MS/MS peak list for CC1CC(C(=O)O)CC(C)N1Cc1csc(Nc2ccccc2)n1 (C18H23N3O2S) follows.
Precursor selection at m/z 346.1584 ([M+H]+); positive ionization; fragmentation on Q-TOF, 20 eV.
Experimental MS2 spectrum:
abundant (> 30 %): 189.0486 [C10H9N2S+]	346.1589 [C18H24N3O2S+]. less abundant (5–30 %): 158.1179 [C8H16NO2+]	191.0448. low abundance (≤ 5 %): 156.1027 [C8H14NO2+].
